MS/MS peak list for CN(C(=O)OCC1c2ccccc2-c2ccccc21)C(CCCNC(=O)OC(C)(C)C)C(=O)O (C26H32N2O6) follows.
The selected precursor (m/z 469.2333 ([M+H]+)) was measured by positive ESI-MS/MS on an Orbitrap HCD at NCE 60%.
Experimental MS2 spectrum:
179.085 (100), 178.078 (17), 130.086 (6), 84.081 (29), 70.065 (15)
